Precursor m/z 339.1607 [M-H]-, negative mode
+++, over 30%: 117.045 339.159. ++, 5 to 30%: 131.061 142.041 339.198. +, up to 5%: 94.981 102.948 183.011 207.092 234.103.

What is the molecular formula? C22H20N4
Formula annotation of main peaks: 142.041 C8H4N3-; 131.061 C8H7N2-
Assigned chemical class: Diazanaphthalenes / Benzodiazines
What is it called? DBeQ
Connectivity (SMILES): c1ccc(CNc2nc(NCc3ccccc3)c3ccccc3n2)cc1
Instrument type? Orbitrap ID-X
Collision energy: stepped or merged NCE 20/45/60
